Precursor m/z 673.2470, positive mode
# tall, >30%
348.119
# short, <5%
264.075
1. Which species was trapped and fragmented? [2M+Na]+
2. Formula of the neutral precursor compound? C15H15N7O2
3. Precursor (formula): C30H30N14NaO4+
4. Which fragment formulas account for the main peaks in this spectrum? 348.119 C15H15N7NaO2+
5. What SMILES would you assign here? CC(NC(=O)c1cnc(Oc2ccccc2)cn1)c1nnnn1C
6. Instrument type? Bruker timsTOF Pro 2
7. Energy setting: 40 eV
8. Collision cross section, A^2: 262.3
